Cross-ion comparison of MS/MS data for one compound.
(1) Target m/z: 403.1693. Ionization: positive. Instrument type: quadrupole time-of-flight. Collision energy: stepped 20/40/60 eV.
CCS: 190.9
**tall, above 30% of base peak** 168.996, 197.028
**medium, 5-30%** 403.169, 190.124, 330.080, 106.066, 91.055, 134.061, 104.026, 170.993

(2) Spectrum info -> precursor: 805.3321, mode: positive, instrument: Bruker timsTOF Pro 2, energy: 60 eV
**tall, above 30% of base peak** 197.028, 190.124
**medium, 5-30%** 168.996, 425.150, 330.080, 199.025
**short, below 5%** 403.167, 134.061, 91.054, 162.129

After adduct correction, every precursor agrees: 402.1620 from 403.1693 as [M+H]+; 402.1624 from 805.3321 as [2M+H]+.
Composition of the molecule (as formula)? C21H26N2O4S. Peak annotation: from the [M+H]+ precursor, 330.080 C17H16NO4S+, 197.028 C9H9O3S+, 190.124 C12H16NO+, 168.996 C7H5O3S+, 106.066 C7H8N+. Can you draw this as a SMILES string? CCC(C)NC(=O)c1ccc(CNC(=O)c2ccccc2S(=O)(=O)CC)cc1.
